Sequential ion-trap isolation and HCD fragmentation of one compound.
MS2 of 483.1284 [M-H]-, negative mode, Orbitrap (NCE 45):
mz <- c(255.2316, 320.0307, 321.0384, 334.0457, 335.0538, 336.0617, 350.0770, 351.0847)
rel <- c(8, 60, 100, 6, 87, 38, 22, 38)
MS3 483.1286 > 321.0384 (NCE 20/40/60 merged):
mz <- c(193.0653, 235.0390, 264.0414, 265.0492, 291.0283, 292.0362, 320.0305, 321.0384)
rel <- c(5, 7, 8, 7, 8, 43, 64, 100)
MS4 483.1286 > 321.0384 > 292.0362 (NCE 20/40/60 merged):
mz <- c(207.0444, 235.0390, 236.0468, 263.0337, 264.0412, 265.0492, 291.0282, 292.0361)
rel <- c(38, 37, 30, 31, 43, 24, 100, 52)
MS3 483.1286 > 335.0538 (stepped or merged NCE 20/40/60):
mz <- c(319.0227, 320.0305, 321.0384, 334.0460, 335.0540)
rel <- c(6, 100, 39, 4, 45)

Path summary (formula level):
C25H23O10- -(C7H14O4)-> C18H9O6- -(CHO)-> C17H8O5-
C25H23O10- -(C6H12O4)-> C19H11O6-
1. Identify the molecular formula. C25H24O10
2. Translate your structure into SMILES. c1(OC)c(-c2ccc(O)cc2)cc(OC)c2c1oc1cc(O)c(OC3OC(CO)C(O)C3O)cc12
